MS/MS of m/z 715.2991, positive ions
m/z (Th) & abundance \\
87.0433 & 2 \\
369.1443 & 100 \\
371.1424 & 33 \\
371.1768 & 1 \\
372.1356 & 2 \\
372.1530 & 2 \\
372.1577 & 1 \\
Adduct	[2M+Na]+
Formula	C18H23ClN4O
Instrument	Bruker timsTOF Pro 2
Collision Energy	60 eV
Ccs	256.4
